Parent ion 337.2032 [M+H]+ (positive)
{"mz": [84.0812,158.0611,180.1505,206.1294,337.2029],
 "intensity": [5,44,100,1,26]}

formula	C20H24N4O
fragments	180.1505 C10H18N3+, 158.0611 C10H8NO+, 84.0812 C5H10N+
diagnostic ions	84.0812 = tetrahydropyridinium (piperidine type)
smiles	Cc1cc(C)n(C2CCCN(C(=O)c3c(C)[nH]c4ccccc34)C2)n1
instrument	Bruker timsTOF Pro 2
collision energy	20 eV
ccs	179.9
